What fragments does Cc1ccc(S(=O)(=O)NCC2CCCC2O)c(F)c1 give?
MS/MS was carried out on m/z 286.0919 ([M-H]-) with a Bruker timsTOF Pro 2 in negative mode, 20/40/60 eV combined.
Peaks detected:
266.086:999[C13H16NO3S-] 286.092:968[C13H17FNO3S-] 188.019:513[C7H7FNO2S-] 168.013:248[C7H6NO2S-] 198.023:192 109.047:192[C7H6F-] 77.966:190[NO2S-] 171.012:189 170.028:171[C7H8NO2S-] 124.057:93 107.051:77
Collision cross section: 165.7
